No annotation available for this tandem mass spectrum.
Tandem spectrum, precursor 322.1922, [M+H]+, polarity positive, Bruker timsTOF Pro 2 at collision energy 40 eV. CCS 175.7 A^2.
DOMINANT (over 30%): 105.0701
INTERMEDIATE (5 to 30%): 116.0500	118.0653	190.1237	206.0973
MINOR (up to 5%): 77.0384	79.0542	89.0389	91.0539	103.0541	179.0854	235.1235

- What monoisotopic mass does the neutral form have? 321.1841
- Which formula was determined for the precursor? C20H24N3O+
- Propose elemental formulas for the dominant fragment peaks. 190.1237 C12H16NO+; 116.0500 C8H6N+; 105.0701 C8H9+
- Annotate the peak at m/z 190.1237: C12H16NO+
- To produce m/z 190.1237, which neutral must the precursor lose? C8H8N2
- Which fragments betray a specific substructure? 77.0384 = phenyl
- Molecular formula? C20H23N3O
- In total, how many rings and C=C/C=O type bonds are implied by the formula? 11
- Which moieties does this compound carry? secondary amine; tertiary amine; nitrile; benzene ring; morpholine
- Suggested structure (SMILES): N#Cc1cccc(CNCc2ccccc2CN2CCOCC2)c1
